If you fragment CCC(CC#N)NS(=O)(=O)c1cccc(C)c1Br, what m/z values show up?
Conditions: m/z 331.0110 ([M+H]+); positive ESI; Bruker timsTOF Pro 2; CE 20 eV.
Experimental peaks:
**>30%** 232.927; 168.966
**5-30%** 249.946
Ion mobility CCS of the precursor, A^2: 158.2
